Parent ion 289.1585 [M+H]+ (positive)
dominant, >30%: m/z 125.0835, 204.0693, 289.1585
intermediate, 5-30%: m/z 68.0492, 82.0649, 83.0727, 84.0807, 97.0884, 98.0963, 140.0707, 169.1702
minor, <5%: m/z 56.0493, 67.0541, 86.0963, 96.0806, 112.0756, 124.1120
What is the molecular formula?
C13H24N2O3S
Functional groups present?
amide; sulfone; tertiary amine; piperidine; pyrrolidine
Propose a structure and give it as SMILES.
C(=O)(CS(C)(=O)=O)N1CCCC1CN1CCCCC1
MS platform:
Orbitrap ID-X
Which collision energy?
NCE 20/45/60 merged
